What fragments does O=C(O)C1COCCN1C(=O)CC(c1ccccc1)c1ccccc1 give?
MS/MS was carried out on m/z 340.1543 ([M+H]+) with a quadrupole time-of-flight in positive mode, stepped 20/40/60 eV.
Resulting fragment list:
productMz = np.array([86.0606,132.0662,152.0628,165.0707,167.0863,340.1551])
height = np.array([148,363,211,218,999,29])
Collision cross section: 179.5
